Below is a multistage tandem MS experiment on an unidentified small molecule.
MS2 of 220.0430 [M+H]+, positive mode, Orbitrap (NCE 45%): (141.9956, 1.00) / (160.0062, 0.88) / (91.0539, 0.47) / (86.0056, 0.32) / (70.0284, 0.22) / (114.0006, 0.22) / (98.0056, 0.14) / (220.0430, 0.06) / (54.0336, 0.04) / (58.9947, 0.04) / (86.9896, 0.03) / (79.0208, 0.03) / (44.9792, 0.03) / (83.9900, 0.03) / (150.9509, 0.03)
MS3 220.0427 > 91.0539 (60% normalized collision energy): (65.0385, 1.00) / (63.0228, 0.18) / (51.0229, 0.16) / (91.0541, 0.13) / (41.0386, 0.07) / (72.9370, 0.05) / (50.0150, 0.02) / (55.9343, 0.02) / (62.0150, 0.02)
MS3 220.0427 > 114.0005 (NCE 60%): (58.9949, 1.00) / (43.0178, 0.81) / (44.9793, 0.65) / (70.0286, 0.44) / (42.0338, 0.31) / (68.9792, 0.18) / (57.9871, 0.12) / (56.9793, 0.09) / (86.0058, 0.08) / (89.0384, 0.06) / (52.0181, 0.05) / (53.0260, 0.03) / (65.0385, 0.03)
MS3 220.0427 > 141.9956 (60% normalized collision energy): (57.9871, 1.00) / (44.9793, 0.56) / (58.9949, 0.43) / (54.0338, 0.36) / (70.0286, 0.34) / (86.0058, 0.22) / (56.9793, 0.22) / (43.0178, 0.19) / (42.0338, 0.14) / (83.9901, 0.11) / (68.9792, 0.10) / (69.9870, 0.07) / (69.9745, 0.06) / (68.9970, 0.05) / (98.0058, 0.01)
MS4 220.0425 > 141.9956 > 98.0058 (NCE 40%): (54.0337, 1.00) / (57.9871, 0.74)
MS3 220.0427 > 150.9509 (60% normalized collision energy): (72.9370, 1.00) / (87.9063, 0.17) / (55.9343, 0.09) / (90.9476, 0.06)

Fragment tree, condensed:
C11H10NO2S+ -(C4H3NO2S)-> C7H7+
C11H10NO2S+ -(C7H6O)-> C4H4NOS+
C11H10NO2S+ -(C6H6)-> C5H4NO2S+ -(CO2)-> C4H4NS+
- Molecular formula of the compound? C11H9NO2S
- What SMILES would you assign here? O=C(O)c1cnc(Cc2ccccc2)s1
- Record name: 2-benzyl-1,3-thiazole-5-carboxylic acid
